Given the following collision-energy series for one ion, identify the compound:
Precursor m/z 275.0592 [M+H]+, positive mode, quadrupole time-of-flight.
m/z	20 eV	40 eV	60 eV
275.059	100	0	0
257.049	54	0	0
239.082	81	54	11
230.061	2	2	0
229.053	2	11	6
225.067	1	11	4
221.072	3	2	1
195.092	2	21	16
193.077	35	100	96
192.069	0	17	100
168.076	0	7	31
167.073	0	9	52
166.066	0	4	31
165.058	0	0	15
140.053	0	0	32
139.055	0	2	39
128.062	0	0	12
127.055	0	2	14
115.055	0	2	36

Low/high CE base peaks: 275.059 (C14H12ClN2O2+) / 192.069 (C13H8N2+).
Base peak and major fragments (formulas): 257.049 C14H10ClN2O+, 239.082 C14H11N2O2+, 229.053 C13H10ClN2+, 225.067 C13H9N2O2+, 195.092 C13H11N2+, 193.077 C13H9N2+, 192.069 C13H8N2+, 127.055 C10H7+. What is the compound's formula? C14H11ClN2O2. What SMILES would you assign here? CC(=Cc1ccc(C(=O)O)cc1Cl)c1cnccn1.
